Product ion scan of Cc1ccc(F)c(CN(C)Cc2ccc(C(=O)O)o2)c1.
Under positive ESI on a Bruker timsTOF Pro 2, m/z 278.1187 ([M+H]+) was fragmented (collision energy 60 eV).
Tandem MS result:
69.034 [10] C4H5O+
77.039 [79] C6H5+
79.018 [100] C5H3O+
97.029 [29] C5H5O2+
97.045 [15] C6H6F+
103.055 [46]
123.061 [67] C8H8F+
125.024 [21] C6H5O3+
